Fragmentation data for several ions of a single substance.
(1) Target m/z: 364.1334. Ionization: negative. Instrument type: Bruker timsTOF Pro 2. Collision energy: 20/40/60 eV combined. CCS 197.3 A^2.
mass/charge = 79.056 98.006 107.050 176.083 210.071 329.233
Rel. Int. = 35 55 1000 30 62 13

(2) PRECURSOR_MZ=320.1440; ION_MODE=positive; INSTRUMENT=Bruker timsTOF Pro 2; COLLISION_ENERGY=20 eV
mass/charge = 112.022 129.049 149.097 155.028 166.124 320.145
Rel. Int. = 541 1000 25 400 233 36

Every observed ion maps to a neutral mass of 319.1352 from 364.1334 as [M+HCOO]-; 319.1367 from 320.1440 as [M+H]+.
Which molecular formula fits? C16H21N3O2S. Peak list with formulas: from the [M+H]+ precursor, 166.124 C10H16NO+; 155.028 C6H7N2OS+; 129.049 C5H9N2S+; 112.022 C5H6NS+. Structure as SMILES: Cc1ccc(OCC(C)NC(=O)NCc2nc(C)cs2)cc1.
